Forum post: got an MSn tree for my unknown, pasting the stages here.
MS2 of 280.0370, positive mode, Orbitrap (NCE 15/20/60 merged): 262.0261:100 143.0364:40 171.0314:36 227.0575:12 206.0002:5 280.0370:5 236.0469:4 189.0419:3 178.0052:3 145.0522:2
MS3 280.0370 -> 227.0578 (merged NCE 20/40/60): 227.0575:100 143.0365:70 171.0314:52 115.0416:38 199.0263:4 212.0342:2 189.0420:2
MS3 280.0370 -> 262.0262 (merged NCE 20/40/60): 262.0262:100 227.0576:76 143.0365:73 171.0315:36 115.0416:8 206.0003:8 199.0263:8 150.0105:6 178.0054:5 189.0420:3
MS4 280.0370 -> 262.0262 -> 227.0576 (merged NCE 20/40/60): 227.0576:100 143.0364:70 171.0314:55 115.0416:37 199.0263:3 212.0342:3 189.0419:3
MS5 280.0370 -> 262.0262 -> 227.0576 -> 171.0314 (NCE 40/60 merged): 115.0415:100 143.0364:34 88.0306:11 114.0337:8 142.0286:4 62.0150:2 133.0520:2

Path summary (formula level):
C13H11ClNO4+ -(ClH2O)-> C13H9NO3+
C13H11ClNO4+ -(H2O)-> C13H9ClNO3+ -(Cl)-> C13H9NO3+ -(C3H4O)-> C10H5NO2+
Anyone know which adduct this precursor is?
[M+H]+
Formula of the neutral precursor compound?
C13H10ClNO4
Putative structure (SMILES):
c12c(Cl)cc(-c3c[nH]cc3C(=O)O)cc1OCCO2
